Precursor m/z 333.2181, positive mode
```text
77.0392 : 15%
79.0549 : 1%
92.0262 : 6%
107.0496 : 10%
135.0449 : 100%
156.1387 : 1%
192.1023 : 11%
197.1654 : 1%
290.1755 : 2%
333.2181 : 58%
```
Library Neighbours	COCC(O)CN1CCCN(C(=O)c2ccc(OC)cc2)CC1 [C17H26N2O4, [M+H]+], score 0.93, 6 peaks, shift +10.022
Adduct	[M+H]+
Candidate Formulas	C19H28N2O3 (+2.5 ppm), C17H25FN6 (-5.0 ppm), C12H25FN8O2 (+7.1 ppm), C14H26F2N6O (-8.4 ppm), C17H27F3N2O (+9.9 ppm); 19 CHNOPSFCl formulas within 10 ppm
Formula	C19H28N2O3
Smiles	COc1ccc(C(=O)N2CCCN(CC3CCC(C)O3)CC2)cc1
Instrument	Bruker timsTOF Pro 2
Collision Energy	stepped 20/40/60 eV
Ccs	180.7
